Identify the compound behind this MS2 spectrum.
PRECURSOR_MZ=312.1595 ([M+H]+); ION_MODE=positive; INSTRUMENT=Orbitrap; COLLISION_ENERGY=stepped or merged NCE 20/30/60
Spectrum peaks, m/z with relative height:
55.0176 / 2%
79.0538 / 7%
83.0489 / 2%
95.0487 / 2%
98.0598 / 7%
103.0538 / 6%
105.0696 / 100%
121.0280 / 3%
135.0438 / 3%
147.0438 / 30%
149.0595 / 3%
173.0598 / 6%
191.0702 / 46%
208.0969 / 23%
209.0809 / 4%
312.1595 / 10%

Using [M+H]+, the arithmetic 312.1595 - 1.0073 gives 311.1522 Da for M.
Of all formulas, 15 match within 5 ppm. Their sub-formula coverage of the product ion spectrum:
C19H21NO3 +0.3 ppm, 98%
C17H23F2NS +1.0 ppm, 74%
C12H21N7OS -1.9 ppm, 84%
C16H22FNO4 -3.4 ppm, 98%
Tied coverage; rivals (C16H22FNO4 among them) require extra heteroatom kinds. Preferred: C19H21NO3, +0.3 ppm, RDBE 10.
Formulas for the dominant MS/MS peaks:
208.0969 C11H14NO3+, loss of C8H8
191.0702 C11H11O3+, loss of C8H11N
147.0438 C9H7O2+, loss of C10H15NO
105.0696 C8H9+, loss of C11H13NO3
98.0598 C5H8NO+, loss of C14H14O2
Fragment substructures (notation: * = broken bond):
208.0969 *NC(=O)CCC1COc2ccccc2O1
191.0702 *C(=O)CCC1COc2ccccc2O1
147.0438 *CC1COc2ccccc2O1
105.0696 *C(C)c1ccccc1
ID: CC(NC(=O)CCC1COc2ccccc2O1)c1ccccc1  FORMULA: C19H21NO3
